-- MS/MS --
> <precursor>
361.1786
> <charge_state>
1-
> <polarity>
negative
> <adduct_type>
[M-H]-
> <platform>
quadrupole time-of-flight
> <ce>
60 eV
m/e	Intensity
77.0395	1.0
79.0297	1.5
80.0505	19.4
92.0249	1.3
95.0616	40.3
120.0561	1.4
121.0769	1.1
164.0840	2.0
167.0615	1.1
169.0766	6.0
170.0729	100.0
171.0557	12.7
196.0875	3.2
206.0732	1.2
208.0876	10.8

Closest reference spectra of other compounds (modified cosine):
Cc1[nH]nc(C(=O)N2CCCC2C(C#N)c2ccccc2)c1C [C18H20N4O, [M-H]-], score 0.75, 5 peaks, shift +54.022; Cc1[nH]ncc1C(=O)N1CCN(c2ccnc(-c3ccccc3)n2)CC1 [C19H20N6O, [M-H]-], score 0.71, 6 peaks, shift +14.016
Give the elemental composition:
C20H22N6O
For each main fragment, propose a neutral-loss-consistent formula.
170.0729 C10H8N3-, 95.0616 C5H7N2-, 80.0505 C5H6N-
SMILES:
Cc1[nH]nc(C(=O)N2CCN(c3ccnc(-c4ccccc4)n3)CC2)c1C
